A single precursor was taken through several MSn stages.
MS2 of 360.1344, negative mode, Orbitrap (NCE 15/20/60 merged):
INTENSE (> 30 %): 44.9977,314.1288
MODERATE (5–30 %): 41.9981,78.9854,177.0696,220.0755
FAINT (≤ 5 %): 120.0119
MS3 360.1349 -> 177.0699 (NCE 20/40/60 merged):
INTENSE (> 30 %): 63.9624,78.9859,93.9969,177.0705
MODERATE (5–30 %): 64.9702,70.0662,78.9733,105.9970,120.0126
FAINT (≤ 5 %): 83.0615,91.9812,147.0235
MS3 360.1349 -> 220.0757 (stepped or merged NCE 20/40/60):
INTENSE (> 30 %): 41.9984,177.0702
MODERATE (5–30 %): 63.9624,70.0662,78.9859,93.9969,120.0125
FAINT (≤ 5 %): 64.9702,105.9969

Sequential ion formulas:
C13H22N5O5S- -(C7H9N3O3)-> C6H13N2O2S-
C13H22N5O5S- -(C6H8N2O2)-> C7H14N3O3S-
{"adduct": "[M+HCOO]-", "formula": "C12H21N5O3S", "smiles": "Cc1[nH]ncc1CNC(=O)N1CCCN(S(C)(=O)=O)CC1"}
